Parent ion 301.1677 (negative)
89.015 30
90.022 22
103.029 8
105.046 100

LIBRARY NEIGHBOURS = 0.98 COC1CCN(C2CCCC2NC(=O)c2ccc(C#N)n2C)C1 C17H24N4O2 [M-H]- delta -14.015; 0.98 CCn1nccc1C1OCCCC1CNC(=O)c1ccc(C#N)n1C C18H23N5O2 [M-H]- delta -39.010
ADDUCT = [M-H]-
NEUTRAL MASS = 302.1743
FORMULA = C16H22N4O2
FRAGMENTS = 105.046 C6H5N2-; 90.022 C5H2N2-; 89.015 C5HN2-
NAME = 5-cyano-N-[(1R,2S)-2-(3-hydroxypyrrolidin-1-yl)cyclopentyl]-1-methyl-1H-pyrrole-2-carboxamide
SMILES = Cn1c(C#N)ccc1C(=O)NC1CCCC1N1CCC(O)C1
INSTRUMENT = Bruker timsTOF Pro 2
COLLISION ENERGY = 40 eV
CCS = 173.6
